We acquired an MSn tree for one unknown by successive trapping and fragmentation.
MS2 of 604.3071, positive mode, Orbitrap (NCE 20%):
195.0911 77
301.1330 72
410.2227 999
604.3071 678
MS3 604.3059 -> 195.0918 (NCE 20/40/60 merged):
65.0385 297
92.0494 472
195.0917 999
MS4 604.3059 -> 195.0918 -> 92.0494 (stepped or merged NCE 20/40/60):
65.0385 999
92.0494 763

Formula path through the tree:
C40H38N5O+ -(C27H27N3O)-> C13H11N2+
What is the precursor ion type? [M+H]+. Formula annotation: C40H37N5O. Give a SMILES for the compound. c1ccc(Cn2c(-c3ccc(OCC(C4CCNCC4)n4c(-c5ccccc5)nc5ccccc54)cc3)nc3ccccc32)cc1. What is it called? Deltarasin.
